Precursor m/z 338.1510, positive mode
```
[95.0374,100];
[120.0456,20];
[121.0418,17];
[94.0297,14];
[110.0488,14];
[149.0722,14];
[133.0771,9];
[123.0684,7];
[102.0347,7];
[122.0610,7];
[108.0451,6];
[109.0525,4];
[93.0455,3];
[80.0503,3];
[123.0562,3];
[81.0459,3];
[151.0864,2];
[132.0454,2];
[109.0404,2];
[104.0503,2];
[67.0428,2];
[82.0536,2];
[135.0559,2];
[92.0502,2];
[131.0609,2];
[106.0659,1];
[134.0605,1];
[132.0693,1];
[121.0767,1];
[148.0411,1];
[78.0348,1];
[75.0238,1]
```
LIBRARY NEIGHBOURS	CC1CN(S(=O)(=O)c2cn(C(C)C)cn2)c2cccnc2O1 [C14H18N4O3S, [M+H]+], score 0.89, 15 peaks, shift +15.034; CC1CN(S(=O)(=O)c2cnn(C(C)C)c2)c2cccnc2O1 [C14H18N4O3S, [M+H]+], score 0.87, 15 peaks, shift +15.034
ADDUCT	[M+H]+
CANDIDATE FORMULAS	C19H19N3O3 (+3.2 ppm), C14H20ClN7O (+5.7 ppm), C16H20F5NO (-8.3 ppm), C12H24FN5OS2 (+9.2 ppm); 48 CHNOPSFCl formulas within 10 ppm
FORMULA	C19H19N3O3
FRAGMENTS	149.0722 C8H9N2O+; 133.0771 C8H9N2+; 123.0684 C7H9NO+; 121.0418 C6H5N2O+; 120.0456 C7H6NO+; 110.0488 C5H6N2O+; 95.0374 C5H5NO+; 94.0297 C5H4NO+
GROUPS	amide, nitrile, benzene ring, pyridine
SMILES	CC1CN(C(=O)C(C)(C)Oc2ccc(C#N)cc2)c2cccnc2O1
INSTRUMENT	Bruker timsTOF Pro 2
COLLISION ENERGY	60 eV
CCS	182.6
